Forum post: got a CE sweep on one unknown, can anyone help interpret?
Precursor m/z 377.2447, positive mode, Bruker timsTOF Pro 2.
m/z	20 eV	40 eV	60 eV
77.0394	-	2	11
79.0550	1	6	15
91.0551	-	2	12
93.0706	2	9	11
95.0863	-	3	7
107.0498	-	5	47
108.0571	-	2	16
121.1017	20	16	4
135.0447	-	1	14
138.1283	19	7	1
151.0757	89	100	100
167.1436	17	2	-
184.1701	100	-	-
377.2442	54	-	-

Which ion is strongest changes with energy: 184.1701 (C11H22NO+) at the low end, 151.0757 (C9H11O2+) at the high end.
Adduct: [M+H]+
Fragments: 184.1701 C11H22NO+, 167.1436 C11H19O+, 151.0757 C9H11O2+, 138.1283 C9H16N+, 135.0447 C8H7O2+, 121.1017 C9H13+, 108.0571 C7H8O+, 107.0498 C7H7O+
Formula: C21H32N2O4
Smiles: CCOC1CC(NC(=O)NCc2ccc(OC)c(OC)c2)C12CCCCC2
